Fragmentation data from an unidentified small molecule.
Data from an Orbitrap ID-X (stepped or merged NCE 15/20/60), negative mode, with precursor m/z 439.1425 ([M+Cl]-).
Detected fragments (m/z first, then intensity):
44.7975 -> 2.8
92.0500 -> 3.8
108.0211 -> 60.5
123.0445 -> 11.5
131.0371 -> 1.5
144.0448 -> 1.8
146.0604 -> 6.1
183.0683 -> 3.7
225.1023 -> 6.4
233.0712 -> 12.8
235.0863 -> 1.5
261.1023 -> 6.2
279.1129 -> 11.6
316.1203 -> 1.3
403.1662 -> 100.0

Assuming [M+Cl]-, what neutral mass results? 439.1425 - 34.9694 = 404.1731 Da.
Note: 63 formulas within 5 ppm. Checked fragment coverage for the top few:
C16H28N4O6S +0.4 ppm, 99%
C24H24N2O4 -1.3 ppm, 99%
C17H21FN8O3 +2.6 ppm, 99%
Parsimony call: C24H24N2O4 (-1.3 ppm, RDBE 14) beats C16H28N4O6S, which covers the fragments equally but needs more heteroatom kinds.
Proposed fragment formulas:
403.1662 C24H23N2O4-, loss of hydrogen chloride (ClH)
279.1129 C17H15N2O2-, loss of C7H9ClO2
261.1023 C17H13N2O-, loss of C7H11ClO3
233.0712 C15H9N2O-, loss of C9H15ClO3
225.1023 C14H13N2O-, loss of C10H11ClO3
146.0604 C9H8NO-, loss of C15H16ClNO3
123.0445 C7H7O2-, loss of C17H17ClN2O2
92.0500 C6H6N-, loss of C18H18ClNO4
ID: COc1ccc(OC(C)C(=O)Nc2ccccc2C(=O)NCc2ccccc2)cc1  FORMULA: C24H24N2O4
Without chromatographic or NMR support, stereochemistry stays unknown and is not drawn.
